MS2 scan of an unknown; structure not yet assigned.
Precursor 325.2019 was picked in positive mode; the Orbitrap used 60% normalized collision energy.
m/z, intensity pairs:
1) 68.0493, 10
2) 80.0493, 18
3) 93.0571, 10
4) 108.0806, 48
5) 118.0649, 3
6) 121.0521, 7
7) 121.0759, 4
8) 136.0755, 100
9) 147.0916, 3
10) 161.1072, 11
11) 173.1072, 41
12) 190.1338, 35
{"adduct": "[M+H]+", "formula": "C19H24N4O", "groups": "amide, aniline nitrogen, pyridine, pyrrolidine", "smiles": "CC(C)c1[nH]ccc1C(=O)N1Cc2ncccc2N2CCCC2C1"}
